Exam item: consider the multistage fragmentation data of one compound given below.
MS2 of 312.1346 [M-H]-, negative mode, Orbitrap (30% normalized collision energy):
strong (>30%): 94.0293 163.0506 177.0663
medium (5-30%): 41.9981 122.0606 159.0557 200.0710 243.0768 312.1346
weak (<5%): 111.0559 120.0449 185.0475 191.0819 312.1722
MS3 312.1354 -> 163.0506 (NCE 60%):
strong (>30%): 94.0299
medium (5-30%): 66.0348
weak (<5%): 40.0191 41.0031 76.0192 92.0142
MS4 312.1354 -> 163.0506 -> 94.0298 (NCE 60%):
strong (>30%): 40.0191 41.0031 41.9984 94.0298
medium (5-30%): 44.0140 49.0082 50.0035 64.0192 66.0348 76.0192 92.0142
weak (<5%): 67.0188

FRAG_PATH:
C17H18N3O3- -(C9H11NO)-> C8H7N2O2- -(C3H3NO)-> C5H4NO-
FORMULA: C17H19N3O3
NAME: 6-[4-(3-methoxyphenyl)piperazine-1-carbonyl]-1,2-dihydropyridin-2-one
SMILES: COc1cccc(N2CCN(C(=O)c3cccc(=O)[nH]3)CC2)c1
